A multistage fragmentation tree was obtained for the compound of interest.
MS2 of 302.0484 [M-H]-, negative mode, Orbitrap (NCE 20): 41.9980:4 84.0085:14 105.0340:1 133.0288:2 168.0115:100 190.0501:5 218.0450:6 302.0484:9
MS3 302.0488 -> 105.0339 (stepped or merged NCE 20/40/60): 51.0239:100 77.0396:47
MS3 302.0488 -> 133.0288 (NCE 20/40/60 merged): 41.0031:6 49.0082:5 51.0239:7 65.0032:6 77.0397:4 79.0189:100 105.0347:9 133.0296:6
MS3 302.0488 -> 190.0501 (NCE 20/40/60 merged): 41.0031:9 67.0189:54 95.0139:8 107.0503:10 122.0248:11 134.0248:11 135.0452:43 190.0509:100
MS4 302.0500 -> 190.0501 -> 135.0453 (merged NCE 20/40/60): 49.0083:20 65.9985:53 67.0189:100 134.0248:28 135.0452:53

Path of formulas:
C15H12NO4S- -(C8H7NO3S)-> C7H5O-
C15H12NO4S- -(C7H7NO2S)-> C8H5O2-
C15H12NO4S- -(C5H4OS)-> C10H8NO3- -(C2HNO)-> C8H7O2-
What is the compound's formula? C15H13NO4S
Structure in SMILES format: O=C(NCC(O)c1ccc(-c2ccco2)o1)c1cccs1
